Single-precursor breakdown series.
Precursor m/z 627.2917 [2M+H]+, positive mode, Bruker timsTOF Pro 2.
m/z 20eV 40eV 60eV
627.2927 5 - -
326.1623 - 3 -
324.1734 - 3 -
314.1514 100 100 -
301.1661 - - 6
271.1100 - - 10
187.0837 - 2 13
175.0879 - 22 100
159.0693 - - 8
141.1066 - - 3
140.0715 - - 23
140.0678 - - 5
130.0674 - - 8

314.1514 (C17H20N3O3+) dominates at low energy and 175.0879 (C10H11N2O+) at high energy.
Fragment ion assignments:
314.1514 C17H20N3O3+, 175.0879 C10H11N2O+, 140.0715 C7H10NO2+
Composition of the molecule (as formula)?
C17H19N3O3
Elucidated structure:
O=C(NCc1cc(=O)[nH]c2ccccc12)C12CNCC1COC2
Identity:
rac-(3aR,6aR)-N-[(2-oxo-1,2-dihydroquinolin-4-yl)methyl]-hexahydro-1H-furo[3,4-c]pyrrole-3a-carboxamide
